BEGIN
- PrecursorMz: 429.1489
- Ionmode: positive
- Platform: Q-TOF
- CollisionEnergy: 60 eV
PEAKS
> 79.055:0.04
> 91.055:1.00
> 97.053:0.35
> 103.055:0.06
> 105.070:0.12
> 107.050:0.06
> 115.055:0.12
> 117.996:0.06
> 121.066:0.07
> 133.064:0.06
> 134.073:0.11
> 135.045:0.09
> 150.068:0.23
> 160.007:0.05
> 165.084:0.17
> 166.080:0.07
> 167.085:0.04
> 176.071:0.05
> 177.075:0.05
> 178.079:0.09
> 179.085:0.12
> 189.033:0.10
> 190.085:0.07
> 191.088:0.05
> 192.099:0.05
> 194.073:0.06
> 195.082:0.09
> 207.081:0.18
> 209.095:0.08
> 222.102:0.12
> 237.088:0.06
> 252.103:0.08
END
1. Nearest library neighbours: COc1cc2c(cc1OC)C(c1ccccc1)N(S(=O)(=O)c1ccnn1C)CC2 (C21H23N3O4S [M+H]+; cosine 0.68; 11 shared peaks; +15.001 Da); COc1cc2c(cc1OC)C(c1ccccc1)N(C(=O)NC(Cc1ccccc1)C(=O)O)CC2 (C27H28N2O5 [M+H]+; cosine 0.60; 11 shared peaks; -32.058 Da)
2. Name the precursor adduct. [M+H]+
3. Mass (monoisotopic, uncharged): 428.1406
4. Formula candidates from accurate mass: C22H24N2O5S (+2.4 ppm), C10H24F4N8O2S2 (+3.8 ppm), C22H27ClF2O2S (+6.5 ppm); 229 CHNOPSFCl formulas within 10 ppm
5. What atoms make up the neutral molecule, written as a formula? C22H24N2O5S
6. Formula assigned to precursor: C22H25N2O5S+
7. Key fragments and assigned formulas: 207.081 C15H11O+; 179.085 C14H11+; 150.068 C9H10O2+; 97.053 C5H7NO+; 91.055 C7H7+
8. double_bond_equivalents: 12
9. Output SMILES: COc1cc2c(cc1OC)C(c1ccccc1)N(S(=O)(=O)c1c(C)noc1C)CC2
